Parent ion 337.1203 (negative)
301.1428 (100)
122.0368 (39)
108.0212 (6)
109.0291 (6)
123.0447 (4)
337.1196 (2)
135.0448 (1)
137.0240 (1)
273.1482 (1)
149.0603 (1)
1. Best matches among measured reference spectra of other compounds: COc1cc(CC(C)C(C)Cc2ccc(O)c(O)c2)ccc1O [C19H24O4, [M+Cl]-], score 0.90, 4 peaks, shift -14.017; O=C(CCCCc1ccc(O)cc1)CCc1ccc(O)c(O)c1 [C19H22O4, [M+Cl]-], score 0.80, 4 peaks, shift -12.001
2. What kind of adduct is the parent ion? [M+Cl]-
3. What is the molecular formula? C18H22O4
4. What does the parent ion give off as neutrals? ClH (hydrogen chloride) to 301.1428
5. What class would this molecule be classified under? Lignans, neolignans and related compounds > Dibenzylbutane lignans
6. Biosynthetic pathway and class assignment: Shikimates and Phenylpropanoids > Lignans > Dibenzylbutane lignans
7. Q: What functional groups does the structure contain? phenol; benzene ring
8. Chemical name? Masoprocol
9. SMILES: CC(Cc1ccc(O)c(O)c1)C(C)Cc1ccc(O)c(O)c1
10. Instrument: Orbitrap ID-X
11. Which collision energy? stepped or merged NCE 15/20/60
